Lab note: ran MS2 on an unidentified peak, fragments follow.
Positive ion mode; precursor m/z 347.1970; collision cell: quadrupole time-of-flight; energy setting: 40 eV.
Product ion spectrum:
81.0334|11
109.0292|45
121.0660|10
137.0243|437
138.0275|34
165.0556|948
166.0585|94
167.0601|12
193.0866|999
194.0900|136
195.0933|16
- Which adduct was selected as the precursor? [M+H]+
- Neutral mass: 346.1893
- State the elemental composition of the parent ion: C19H27N2O4+
- What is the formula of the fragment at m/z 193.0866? C11H13O3+
- Which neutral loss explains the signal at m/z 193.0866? C8H14N2O
- Neutral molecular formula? C19H26N2O4
- Annotation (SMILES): CCOc1ccc(C(=O)NC2C3CCC(C3)C2C(N)=O)cc1OCC
